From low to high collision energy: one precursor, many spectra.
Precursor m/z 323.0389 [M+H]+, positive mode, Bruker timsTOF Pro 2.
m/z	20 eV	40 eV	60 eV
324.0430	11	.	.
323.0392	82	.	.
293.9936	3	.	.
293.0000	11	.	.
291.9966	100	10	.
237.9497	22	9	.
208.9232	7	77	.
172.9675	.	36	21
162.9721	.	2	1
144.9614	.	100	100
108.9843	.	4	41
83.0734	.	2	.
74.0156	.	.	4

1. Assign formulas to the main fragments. 291.9966 C11H12Cl2NO2S+, 237.9497 C7H6Cl2NO2S+, 208.9232 C6H3Cl2O2S+, 108.9843 C6H2Cl+
2. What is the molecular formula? C12H16Cl2N2O2S
3. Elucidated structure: N1(S(=O)(=O)c2ccc(Cl)c(Cl)c2)CCCC(NC)C1
